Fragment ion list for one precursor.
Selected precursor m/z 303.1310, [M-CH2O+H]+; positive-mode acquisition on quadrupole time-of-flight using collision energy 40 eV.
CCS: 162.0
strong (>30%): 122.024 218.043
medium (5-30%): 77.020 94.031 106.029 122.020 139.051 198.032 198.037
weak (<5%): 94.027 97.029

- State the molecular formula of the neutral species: C15H19F3N2O3
- Translate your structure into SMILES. CC(Oc1ncccc1C(=O)NCC1(CCO)CC1)C(F)(F)F
- Title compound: N-{[1-(2-hydroxyethyl)cyclopropyl]methyl}-2-[(1,1,1-trifluoropropan-2-yl)oxy]pyridine-3-carboxamide
